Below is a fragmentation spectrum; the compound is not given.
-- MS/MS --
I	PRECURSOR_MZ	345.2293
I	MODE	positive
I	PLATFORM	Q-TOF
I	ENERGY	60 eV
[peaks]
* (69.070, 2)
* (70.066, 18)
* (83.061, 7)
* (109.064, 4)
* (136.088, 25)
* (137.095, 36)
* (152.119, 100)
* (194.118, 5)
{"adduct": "[M+H]+", "formula": "C19H28N4O2", "groups": "amide, pyrrolidine, pyrimidine", "smiles": "Cc1cc(NC(=O)C2CCCN2C(=O)C2CCCC2)nc(C(C)C)n1"}
